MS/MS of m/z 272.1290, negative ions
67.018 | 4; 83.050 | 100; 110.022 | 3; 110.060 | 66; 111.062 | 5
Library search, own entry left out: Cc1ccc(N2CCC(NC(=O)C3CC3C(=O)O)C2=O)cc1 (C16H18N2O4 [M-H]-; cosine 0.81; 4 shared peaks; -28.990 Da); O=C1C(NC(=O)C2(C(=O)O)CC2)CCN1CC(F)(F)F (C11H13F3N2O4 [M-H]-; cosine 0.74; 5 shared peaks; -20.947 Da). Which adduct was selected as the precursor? [M-H]-. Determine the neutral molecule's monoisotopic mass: 273.1365. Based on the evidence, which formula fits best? C16H19NO3. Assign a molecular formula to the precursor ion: C16H18NO3-. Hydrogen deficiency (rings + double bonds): 8. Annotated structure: CC1(c2ccccc2)CC(NC(=O)C2CC2C(=O)O)C1. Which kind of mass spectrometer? Bruker timsTOF Pro 2. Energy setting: 60 eV. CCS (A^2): 183.0.
